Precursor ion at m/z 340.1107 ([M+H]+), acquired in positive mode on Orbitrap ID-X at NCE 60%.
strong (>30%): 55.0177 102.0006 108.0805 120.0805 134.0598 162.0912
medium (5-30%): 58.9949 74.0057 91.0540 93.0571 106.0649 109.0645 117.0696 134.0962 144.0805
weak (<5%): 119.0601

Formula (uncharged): C18H17N3O2S. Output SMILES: c1ccc(NC(=O)CCSc2nnc(-c3ccccc3)o2)c(C)c1.
